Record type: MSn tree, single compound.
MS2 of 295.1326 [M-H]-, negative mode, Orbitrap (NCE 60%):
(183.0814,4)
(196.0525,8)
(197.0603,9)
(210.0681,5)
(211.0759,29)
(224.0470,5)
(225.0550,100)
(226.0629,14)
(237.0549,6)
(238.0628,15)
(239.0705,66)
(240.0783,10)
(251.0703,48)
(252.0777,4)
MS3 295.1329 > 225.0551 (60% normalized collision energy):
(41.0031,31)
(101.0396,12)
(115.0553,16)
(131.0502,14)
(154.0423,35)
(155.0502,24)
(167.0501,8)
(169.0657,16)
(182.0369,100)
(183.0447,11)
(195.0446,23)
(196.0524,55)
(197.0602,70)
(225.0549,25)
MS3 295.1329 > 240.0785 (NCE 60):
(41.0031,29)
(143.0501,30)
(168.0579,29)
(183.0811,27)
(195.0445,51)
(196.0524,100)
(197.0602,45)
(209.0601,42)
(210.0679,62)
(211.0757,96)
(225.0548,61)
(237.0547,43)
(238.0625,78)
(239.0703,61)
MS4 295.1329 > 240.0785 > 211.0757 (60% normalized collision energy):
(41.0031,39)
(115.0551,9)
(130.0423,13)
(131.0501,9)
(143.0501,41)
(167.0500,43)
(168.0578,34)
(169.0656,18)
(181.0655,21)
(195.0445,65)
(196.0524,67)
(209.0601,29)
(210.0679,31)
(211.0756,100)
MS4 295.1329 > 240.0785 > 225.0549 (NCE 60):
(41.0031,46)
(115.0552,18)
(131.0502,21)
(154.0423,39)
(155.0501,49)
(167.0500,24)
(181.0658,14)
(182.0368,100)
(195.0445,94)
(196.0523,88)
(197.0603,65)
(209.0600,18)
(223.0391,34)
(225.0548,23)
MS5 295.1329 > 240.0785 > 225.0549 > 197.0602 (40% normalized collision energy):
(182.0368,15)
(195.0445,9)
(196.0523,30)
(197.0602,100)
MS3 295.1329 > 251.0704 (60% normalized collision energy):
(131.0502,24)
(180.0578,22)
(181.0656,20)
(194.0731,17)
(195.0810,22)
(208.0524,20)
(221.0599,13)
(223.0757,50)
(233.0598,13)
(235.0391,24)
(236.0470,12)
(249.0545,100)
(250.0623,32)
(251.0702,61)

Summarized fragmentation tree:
C19H19O3- -(C5H10)-> C14H9O3-
C19H19O3- -(C4H7)-> C15H12O3- -(CHO)-> C14H11O2-
C19H19O3- -(C4H7)-> C15H12O3- -(CH3)-> C14H9O3- -(CO)-> C13H9O2-
C19H19O3- -(C3H8)-> C16H11O3-
Write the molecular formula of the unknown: C19H20O3. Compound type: Benzofurans / Dibenzofurans. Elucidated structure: CC(C)=CCc1c(O)cc2oc3cc(C)cc(O)c3c2c1C.
